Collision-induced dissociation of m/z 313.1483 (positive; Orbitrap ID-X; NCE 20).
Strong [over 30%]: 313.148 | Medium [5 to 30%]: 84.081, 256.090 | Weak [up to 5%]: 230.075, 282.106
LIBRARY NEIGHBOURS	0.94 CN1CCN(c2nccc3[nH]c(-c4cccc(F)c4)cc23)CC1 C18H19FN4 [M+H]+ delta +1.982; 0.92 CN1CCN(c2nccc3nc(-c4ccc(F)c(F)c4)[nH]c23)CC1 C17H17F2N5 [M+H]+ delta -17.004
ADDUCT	[M+H]+
NEUTRAL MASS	312.1409
FORMULA	C17H20N4S
FRAGMENTS	256.090 C14H14N3S+, 84.081 C5H10N+
CLASS	Organoheterocyclic compounds / Benzodiazepines
NAME	olanzapine
SMILES	Cc1cc2c(s1)Nc1ccccc1N=C2N1CCN(C)CC1
